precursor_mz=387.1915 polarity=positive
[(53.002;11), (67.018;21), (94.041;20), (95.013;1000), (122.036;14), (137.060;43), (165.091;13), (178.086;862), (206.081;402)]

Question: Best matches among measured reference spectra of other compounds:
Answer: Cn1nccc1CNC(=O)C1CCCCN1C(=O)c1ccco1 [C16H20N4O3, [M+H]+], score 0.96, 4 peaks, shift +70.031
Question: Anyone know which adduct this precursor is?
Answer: [M+H]+
Question: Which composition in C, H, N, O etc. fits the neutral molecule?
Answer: C21H26N2O5
Question: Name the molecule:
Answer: N-[(4-ethoxy-3-methoxyphenyl)methyl]-1-(furan-2-carbonyl)piperidine-2-carboxamide
Question: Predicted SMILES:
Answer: CCOc1ccc(CNC(=O)C2CCCCN2C(=O)c2ccco2)cc1OC
Question: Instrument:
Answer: Orbitrap ID-X, MSn scans merged into one pseudo-MS2
Question: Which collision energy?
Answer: merged NCE 15/20/40/60
